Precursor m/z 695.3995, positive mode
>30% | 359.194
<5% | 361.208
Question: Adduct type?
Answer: [2M+Na]+
Question: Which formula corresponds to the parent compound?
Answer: C18H28N2O4
Question: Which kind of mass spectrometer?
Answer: Bruker timsTOF Pro 2
Question: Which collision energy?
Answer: 60 eV
Question: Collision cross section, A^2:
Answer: 268.4
